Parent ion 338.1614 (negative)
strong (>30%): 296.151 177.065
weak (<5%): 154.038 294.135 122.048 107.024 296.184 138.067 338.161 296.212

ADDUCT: [M-H]-
FORMULA: C18H21N5O2
FRAGMENTS: 296.151 C16H18N5O-
NEUTRAL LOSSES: C2H2O (ketene) to 296.151
SMILES: c1(N(Cc2ccc(CC)cc2)C(C)=O)nc2nc(C)c(C)c(=O)n2[nH]1
NAME: N-{5,6-DIMETHYL-7-OXO-4H,7H-[1,2,4]TRIAZOLO[1,5-A]PYRIMIDIN-2-YL}-N-[(4-ETHYLPHENYL)METHYL]ACETAMIDE
INSTRUMENT: Orbitrap ID-X
COLLISION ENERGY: NCE 45
